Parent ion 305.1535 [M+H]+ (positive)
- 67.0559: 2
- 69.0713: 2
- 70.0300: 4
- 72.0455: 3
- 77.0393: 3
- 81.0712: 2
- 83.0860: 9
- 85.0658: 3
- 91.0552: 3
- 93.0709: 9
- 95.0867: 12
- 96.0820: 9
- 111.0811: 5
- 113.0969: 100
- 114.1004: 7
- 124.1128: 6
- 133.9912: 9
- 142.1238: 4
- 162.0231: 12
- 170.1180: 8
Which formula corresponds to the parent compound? C13H24N2O4S. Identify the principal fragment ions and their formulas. 162.0231 C5H8NO3S+, 133.9912 C3H4NO3S+, 113.0969 C7H13O+, 95.0867 C7H11+, 93.0709 C7H9+. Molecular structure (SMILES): CN(CCC1CCOCC1)C(=O)N1CCS(=O)(=O)CC1. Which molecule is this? N-methyl-N-[2-(oxan-4-yl)ethyl]-1,1-dioxo-1lambda6-thiomorpholine-4-carboxamide. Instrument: Bruker timsTOF Pro 2. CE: 40 eV. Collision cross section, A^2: 170.6.
